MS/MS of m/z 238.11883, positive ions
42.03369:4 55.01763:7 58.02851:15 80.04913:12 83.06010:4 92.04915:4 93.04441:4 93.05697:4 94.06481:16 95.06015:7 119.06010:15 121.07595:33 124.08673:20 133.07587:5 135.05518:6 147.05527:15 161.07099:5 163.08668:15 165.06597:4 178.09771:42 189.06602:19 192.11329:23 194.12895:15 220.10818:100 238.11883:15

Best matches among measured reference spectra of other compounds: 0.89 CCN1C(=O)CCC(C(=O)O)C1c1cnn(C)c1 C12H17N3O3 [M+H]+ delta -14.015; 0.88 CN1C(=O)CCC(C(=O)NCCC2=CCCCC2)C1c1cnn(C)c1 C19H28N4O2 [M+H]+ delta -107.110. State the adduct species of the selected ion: [M+H]+. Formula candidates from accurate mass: C11H15N3O3 (+0.9 ppm), C9H17F2N3S (+1.8 ppm), C8H16FN3O4 (-3.9 ppm), C6H16ClN7O (+4.5 ppm). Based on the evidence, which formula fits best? C11H15N3O3. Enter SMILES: CN1C(=O)CCC(C(=O)O)C1c1cnn(C)c1. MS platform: Orbitrap ID-X. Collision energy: merged NCE 20/30/60.
